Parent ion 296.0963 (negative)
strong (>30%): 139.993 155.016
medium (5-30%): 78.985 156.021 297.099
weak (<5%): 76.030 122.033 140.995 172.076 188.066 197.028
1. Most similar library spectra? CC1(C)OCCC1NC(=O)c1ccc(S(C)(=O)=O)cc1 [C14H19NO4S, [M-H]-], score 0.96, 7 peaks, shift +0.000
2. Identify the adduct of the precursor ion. [M-H]-
3. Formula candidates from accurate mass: C14H19NO4S (+0.3 ppm), C12H21F2NOS2 (+1.1 ppm), C16H21Cl2N (-5.1 ppm), C10H21ClN3O3P (+9.0 ppm); 32 CHNOPSFCl formulas within 10 ppm
4. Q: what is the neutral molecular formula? C14H19NO4S
5. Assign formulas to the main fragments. 155.016 C7H7O2S-; 139.993 C6H4O2S-; 78.985 CH3O2S-
6. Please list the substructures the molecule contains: amide, sulfone, benzene ring
7. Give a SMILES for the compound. CC1OCCC1(C)NC(=O)c1ccc(S(C)(=O)=O)cc1
8. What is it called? N-(2,3-dimethyloxolan-3-yl)-4-methanesulfonylbenzamide
9. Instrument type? Bruker timsTOF Pro 2
10. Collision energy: 40 eV
11. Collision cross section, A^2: 193.3
